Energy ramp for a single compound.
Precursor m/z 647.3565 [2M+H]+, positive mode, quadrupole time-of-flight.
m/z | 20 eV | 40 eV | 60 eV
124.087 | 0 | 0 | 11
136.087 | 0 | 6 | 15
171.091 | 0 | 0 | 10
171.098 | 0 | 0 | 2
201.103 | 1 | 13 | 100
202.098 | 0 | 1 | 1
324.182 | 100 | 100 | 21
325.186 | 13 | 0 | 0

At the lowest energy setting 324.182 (C18H22N5O+) is the base peak; at the highest, 201.103 (C12H13N2O+) is.
Formula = C18H21N5O
Smiles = Cn1c(CN2CCOC(c3cccc(C#N)c3)C2)nnc1C1CC1
